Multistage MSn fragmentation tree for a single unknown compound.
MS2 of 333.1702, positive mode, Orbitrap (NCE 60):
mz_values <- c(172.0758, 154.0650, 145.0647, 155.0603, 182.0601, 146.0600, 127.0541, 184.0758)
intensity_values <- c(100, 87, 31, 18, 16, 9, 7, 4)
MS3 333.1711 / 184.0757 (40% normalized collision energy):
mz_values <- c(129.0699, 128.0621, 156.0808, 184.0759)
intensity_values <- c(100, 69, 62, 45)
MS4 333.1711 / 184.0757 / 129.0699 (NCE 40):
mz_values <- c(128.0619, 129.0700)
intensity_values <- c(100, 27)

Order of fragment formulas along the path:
C20H21N4O+, minus C8H11N3 gives C12H10NO+, minus C2HNO gives C10H9+
Q: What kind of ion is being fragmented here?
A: [M+H]+
Q: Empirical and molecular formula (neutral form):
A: C20H20N4O
Q: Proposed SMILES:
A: c1ncc(-c2ccccc2)cc1C(=O)N1CCC(n2cc(C)cn2)C1
